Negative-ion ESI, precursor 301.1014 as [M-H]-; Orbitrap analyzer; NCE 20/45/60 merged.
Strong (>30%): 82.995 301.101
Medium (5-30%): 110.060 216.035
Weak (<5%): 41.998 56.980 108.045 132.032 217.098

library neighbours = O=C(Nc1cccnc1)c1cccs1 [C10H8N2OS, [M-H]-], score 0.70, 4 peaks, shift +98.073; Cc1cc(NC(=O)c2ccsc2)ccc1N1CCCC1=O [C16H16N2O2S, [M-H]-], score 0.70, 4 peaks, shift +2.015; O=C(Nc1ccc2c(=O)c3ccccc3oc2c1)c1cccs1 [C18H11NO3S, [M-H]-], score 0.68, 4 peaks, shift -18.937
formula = C16H18N2O2S
fragments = 217.098 C12H13N2O2-, 216.035 C11H8N2OS-, 110.060 C6H8NO-, 82.995 C4H3S-, 41.998 CNO-
diagnostic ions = 41.998 = cyanate
groups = amide; pyridine; thiophene
smiles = O=C(NC(c1cccnc1)C1CCOCC1)c1ccsc1
